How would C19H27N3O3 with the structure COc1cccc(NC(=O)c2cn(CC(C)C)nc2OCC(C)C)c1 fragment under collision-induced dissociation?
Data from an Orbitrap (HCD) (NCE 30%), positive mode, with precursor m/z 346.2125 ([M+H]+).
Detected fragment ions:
high:
167.0814 / 185.0919 / 290.1500
mid:
111.0187 / 124.0754 / 141.1021 / 223.1440 / 346.2102
